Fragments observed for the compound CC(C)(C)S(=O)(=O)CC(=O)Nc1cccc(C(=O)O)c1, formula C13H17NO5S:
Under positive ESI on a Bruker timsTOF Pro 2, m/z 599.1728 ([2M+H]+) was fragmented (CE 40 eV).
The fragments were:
S (above 30% of base peak): 162.056 [C9H8NO2+] 180.066 [C9H10NO3+]
M (5-30%): 138.057 [C4H12NO2S+] 300.091 [C13H18NO5S+]
CCS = 230.1
